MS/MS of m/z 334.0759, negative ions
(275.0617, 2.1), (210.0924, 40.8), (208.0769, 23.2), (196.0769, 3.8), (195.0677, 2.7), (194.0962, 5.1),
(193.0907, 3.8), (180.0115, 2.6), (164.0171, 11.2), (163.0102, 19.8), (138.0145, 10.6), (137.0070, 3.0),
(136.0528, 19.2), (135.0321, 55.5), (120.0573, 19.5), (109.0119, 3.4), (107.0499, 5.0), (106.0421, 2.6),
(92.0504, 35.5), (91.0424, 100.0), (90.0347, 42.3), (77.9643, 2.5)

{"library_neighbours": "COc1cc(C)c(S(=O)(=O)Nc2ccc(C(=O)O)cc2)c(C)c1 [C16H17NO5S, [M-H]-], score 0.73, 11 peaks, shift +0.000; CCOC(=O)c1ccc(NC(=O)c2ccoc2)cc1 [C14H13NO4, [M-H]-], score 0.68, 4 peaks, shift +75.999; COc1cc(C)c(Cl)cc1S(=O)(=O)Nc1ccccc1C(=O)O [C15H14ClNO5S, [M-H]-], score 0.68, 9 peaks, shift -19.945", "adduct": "[M-H]-", "candidate_formulas": "C16H17NO5S (+1.3 ppm), C12H16F2N3O4P (-4.4 ppm), C14H20ClFNO3P (-6.4 ppm); 80 CHNOPSFCl formulas within 10 ppm", "formula": "C16H17NO5S", "fragments": "163.0102 C8H5NOS-; 120.0573 C8H8O-; 92.0504 C6H6N-; 91.0424 C6H5N-; 90.0347 C6H4N-", "smiles": "COc1cc(C)cc(C)c1S(=O)(=O)Nc1ccc(C(=O)O)cc1", "name": "4-(2-methoxy-4,6-dimethylbenzenesulfonamido)benzoic acid", "instrument": "Bruker timsTOF Pro 2", "collision_energy": "60 eV", "ccs": "176.7"}
